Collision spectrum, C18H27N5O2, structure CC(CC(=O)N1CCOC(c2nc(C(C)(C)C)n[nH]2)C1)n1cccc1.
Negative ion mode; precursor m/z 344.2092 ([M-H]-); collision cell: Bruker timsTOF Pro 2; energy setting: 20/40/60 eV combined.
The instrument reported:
**S over 30%** 209.141
**M 5 to 30%** 137.096	138.104	150.104	163.099	164.107	179.131	277.168	344.210
**W up to 5%** 66.036	191.130
CCS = 185.3
